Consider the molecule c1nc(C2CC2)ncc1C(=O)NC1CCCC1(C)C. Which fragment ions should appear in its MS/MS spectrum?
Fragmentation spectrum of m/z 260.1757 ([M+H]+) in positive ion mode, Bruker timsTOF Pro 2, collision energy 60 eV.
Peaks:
121.077 (100), 119.061 (78), 94.066 (56), 70.029 (55), 68.050 (53), 92.050 (52), 109.089 (42), 69.045 (41), 93.045 (41), 80.050 (39), 77.039 (35), 93.058 (31), 95.086 (25), 79.030 (24), 137.071 (24), 164.082 (23), 81.045 (18), 97.040 (18), 108.081 (18), 78.035 (14)
Ion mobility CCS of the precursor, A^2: 172.9
